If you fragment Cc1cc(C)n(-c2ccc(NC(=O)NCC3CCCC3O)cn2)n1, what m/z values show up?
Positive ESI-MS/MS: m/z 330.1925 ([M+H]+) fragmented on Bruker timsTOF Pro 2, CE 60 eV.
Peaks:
dominant, >30%:
119.024 171.056 172.063 174.067 215.094
intermediate, 5-30%:
91.030 131.061 147.056 158.048 159.046 173.062 183.043
CCS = 185.2
